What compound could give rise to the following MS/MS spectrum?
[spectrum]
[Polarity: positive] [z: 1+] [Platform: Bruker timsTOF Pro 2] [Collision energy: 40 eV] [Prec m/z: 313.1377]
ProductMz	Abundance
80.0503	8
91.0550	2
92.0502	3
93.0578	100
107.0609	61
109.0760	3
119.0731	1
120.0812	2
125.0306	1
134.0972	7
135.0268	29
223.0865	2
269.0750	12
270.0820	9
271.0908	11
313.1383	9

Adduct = [M+H]+
Formula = C18H20N2OS
Smiles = CC(C)C(NC(=O)C1CSc2ccccc21)c1ccncc1
